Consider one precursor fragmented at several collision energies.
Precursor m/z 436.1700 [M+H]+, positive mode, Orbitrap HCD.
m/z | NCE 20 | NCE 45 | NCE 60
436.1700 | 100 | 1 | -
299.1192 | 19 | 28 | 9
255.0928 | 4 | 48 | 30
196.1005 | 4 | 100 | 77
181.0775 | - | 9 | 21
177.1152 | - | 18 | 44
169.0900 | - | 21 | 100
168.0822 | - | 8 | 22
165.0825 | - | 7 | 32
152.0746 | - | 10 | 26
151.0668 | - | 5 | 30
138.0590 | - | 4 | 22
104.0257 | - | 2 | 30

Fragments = 181.0775 C9H10FN2O+, 177.1152 C11H15NO+, 168.0822 C9H11FNO+, 165.0825 C9H10FN2+, 151.0668 C8H8FN2+
Formula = C21H26FN3O4S
Smiles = CCN(CC)C(=O)c1ccc(S(=O)(=O)Nc2cc(F)cc(N3CCOCC3)c2)cc1
